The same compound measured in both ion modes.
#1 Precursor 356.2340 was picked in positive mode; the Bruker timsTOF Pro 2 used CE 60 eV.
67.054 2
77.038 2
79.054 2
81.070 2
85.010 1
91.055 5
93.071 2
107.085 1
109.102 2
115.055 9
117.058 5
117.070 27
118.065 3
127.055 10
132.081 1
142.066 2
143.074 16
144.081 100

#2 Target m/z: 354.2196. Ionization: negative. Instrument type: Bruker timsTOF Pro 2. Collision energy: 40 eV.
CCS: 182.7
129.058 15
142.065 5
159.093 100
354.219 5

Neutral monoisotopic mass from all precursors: 355.2267 from 356.2340 as [M+H]+; 355.2269 from 354.2196 as [M-H]-.
- What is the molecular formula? C21H29N3O2
- Fragment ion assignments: from the [M+H]+ precursor, 144.081 C10H10N+; 143.074 C10H9N+; 127.055 C10H7+; 117.058 C8H7N+; 115.055 C9H7+
- Write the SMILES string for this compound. O=C(NCCc1cccc2[nH]ccc12)NC1CCC2(CCOCC2)CC1
